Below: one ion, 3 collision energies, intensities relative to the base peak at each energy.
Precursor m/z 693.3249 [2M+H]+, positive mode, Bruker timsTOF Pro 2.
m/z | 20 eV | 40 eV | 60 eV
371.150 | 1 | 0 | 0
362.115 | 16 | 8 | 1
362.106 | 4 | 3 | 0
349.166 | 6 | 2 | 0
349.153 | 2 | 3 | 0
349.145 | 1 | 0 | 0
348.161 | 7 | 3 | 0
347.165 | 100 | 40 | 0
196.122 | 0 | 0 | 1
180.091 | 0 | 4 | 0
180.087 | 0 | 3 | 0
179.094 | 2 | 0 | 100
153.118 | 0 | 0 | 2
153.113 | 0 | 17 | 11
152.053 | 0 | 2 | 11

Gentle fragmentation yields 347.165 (C16H23N6OS+) as the main ion, while stronger fragmentation makes 179.094 (C8H11N4O+) the main ion.
- Fragment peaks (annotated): 347.165 C16H23N6OS+, 179.094 C8H11N4O+, 153.113 C7H13N4+, 152.053 C8H10NS+
- What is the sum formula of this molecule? C16H22N6OS
- Connectivity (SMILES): CC(NC(=O)NCCc1nnc2n1CCC2)c1csc(C2CC2)n1
- Molecule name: 1-[1-(2-cyclopropyl-1,3-thiazol-4-yl)ethyl]-3-(2-{5H,6H,7H-pyrrolo[2,1-c][1,2,4]triazol-3-yl}ethyl)urea
